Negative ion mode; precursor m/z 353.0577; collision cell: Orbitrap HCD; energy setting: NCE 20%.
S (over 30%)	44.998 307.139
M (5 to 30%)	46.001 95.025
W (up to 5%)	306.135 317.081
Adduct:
[M+Cl]-
Candidate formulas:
C15H15ClN4O2 (-0.2 ppm), C10H20FO8P (+1.0 ppm), C11H24FO3PS2 (-1.7 ppm), C10H16Cl2N8 (+2.5 ppm), C11H16FN4O4P (-3.2 ppm); 37 CHNOPSFCl formulas within 5 ppm
Best-fit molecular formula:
C15H15ClN4O2
Write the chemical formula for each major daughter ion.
317.081 C15H14ClN4O2-; 95.025 C4H3N2O-
Assigned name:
N-(4-chlorophenyl)-3-(pyrimidin-4-yloxy)pyrrolidine-1-carboxamide
Structural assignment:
O=C(Nc1ccc(Cl)cc1)N1CCC(Oc2ccncn2)C1
